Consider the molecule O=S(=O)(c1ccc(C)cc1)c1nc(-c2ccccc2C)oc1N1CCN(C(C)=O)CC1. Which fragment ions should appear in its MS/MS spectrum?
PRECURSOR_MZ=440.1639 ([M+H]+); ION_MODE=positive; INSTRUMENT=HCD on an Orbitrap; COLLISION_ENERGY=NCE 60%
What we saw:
[158.060 : 159, 139.021 : 707, 126.078 : 435, 124.086 : 280, 119.049 : 999, 112.075 : 178, 91.054 : 375, 84.068 : 273]
